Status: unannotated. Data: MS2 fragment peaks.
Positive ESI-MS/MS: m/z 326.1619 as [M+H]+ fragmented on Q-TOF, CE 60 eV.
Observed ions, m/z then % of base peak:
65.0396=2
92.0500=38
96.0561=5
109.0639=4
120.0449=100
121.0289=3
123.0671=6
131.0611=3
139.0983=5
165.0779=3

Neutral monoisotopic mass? 325.1539
Precursor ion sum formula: C17H20N5O2+
Which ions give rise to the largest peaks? 123.0671 C5H7N4+; 120.0449 C7H6NO+; 92.0500 C6H6N+
Give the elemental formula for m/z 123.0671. C5H7N4+
Mass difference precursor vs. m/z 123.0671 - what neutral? C12H13NO2
Q: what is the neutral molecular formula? C17H19N5O2
Rings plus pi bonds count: 11
Annotated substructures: amide; aniline nitrogen; benzene ring; pyrimidine
Write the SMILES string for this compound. c1(NC(=O)c2ccc(NC(=O)C3CC3)cc2)cncnc1N(C)C
